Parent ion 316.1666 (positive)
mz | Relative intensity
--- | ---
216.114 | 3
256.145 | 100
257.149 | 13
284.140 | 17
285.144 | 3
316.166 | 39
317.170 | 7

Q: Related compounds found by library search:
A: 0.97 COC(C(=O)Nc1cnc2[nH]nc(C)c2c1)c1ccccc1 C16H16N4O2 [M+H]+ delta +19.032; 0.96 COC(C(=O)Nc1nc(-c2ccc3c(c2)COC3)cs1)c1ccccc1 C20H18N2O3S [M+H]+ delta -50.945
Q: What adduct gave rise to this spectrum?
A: [M+H]+
Q: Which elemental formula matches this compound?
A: C17H21N3O3
Q: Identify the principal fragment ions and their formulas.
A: 284.140 C16H18N3O2+; 256.145 C15H18N3O+; 216.114 C12H14N3O+
Q: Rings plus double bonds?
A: 9
Q: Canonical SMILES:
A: CCNC(=O)c1cc(NC(=O)C(C)(C)OC)nc2ccccc12
Q: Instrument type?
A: Bruker timsTOF Pro 2
Q: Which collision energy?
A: 20 eV
Q: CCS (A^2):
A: 181.2
